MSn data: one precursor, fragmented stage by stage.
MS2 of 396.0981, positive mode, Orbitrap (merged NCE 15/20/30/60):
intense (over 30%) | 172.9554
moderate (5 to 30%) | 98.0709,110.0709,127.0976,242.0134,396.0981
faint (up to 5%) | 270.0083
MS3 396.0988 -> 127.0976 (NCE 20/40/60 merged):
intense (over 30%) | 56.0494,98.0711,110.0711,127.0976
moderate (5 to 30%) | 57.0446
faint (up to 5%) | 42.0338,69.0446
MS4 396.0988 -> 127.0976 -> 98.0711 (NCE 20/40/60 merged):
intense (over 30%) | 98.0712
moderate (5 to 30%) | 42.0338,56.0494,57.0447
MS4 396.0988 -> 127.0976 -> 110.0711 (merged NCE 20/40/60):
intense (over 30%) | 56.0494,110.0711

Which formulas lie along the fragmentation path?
C17H20Cl2N5O2+ -(C12H9Cl2NO2)-> C5H11N4+ -(CH3N)-> C4H8N3+
C17H20Cl2N5O2+ -(C12H9Cl2NO2)-> C5H11N4+ -(H3N)-> C5H8N3+
Adduct: [M+H]+
Formula: C17H19Cl2N5O2
Smiles: Cc1nnc(CNC(=O)C2CCCN2C(=O)c2cc(Cl)ccc2Cl)n1C
